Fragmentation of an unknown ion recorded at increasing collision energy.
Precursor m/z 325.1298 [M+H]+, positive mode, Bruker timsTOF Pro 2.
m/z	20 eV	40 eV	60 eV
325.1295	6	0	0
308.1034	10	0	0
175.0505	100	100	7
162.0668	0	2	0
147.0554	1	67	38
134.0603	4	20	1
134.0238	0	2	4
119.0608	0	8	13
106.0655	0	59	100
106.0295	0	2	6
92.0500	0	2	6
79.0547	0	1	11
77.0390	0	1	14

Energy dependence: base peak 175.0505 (C9H7N2O2+) at low CE -> 106.0655 (C7H8N+) at high CE.
{"formula": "C17H16N4O3", "name": "N-[(4-carbamoylphenyl)methyl]-3-(furan-3-yl)-1-methyl-1H-pyrazole-4-carboxamide", "smiles": "Cn1cc(C(=O)NCc2ccc(C(N)=O)cc2)c(-c2ccoc2)n1"}
